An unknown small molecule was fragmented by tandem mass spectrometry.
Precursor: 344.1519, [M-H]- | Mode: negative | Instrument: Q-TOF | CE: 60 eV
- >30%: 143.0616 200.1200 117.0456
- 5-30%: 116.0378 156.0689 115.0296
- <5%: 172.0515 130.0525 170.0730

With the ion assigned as [M-H]-, the free molecule has mass 344.1519 + 1.0073 = 345.1592.
Taking C20H19N5O from the 49 candidates at 10 ppm (+0.6 ppm error, RDBE 14).
Breaking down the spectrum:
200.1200 C12H14N3-, loss of C8H4N2O
156.0689 C10H8N2-, loss of C10H10N3O
143.0616 C9H7N2-, loss of C11H11N3O
117.0456 C7H5N2-, loss of C13H13N3O
116.0378 C7H4N2-, loss of C13H14N3O
115.0296 C7H3N2-, loss of C13H15N3O
Structural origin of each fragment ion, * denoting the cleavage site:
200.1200 *N1CCC(c2c[nH]c3ncccc23)CC1
Record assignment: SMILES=O=C(c1ccc2cc[nH]c2n1)N1CCC(c2c[nH]c3ncccc23)CC1; formula=C20H19N5O
